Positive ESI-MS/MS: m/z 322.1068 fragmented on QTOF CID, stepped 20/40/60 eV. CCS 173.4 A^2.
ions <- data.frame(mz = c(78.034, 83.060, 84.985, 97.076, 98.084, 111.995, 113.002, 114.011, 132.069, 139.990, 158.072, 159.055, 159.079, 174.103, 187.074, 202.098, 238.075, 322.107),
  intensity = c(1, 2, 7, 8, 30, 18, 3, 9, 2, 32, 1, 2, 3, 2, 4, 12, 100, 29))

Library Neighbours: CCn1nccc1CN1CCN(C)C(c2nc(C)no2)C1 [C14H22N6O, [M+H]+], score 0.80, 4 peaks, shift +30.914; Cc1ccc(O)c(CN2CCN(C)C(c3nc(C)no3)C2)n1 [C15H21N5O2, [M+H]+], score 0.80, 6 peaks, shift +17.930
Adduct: [M+H]+
Neutral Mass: 321.0993
Formula: C14H16ClN5O2
Precursor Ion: C14H17ClN5O2+
Fragments: 238.075 C11H13ClN3O+, 202.098 C11H12N3O+, 139.990 C6H3ClNO+, 111.995 C5H3ClN+, 98.084 C5H10N2+
Smiles: Cc1noc(C2CN(C(=O)c3ccncc3Cl)CCN2C)n1
Name: 4-(3-chloropyridine-4-carbonyl)-1-methyl-2-(3-methyl-1,2,4-oxadiazol-5-yl)piperazine
